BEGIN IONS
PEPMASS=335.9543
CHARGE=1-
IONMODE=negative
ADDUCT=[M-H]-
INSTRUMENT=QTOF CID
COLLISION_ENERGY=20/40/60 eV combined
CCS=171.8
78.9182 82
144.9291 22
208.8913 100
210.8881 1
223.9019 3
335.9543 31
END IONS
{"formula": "C10H12BrNO5S", "smiles": "CC1(C(=O)O)CCCN1S(=O)(=O)c1ccc(Br)o1"}
